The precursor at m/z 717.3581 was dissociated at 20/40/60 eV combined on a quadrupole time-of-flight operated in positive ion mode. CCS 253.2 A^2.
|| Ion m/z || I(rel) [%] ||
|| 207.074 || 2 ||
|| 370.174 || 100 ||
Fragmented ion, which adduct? [2M+Na]+. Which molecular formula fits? C18H25N3O4. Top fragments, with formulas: 370.174 C18H25N3NaO4+. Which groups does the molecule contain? methoxy; urea; carbamate; benzene ring; piperidine. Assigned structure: COC(=O)N1CCC(NC(=O)N2CCc3ccc(OC)cc3C2)CC1.
